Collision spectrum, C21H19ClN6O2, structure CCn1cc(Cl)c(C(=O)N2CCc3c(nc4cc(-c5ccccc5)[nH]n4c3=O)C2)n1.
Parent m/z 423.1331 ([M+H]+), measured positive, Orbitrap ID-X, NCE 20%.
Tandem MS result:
m/z 47.013; 2 / 157.016; 4 / 175.027; 8 / 423.133; 100
